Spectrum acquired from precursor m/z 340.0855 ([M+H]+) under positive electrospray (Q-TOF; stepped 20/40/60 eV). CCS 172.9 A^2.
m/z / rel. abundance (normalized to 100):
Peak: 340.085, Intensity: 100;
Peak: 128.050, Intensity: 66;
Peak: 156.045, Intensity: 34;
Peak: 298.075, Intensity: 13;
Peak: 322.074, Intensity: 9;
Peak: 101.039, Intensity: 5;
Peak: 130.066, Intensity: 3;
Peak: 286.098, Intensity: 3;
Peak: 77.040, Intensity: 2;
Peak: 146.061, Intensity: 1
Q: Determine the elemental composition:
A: C18H14ClN3O2
Q: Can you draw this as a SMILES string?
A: CC(=O)Nc1cc(NC(=O)c2cncc3ccccc23)ccc1Cl
Q: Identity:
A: N-(4-chloro-3-acetamidophenyl)isoquinoline-4-carboxamide
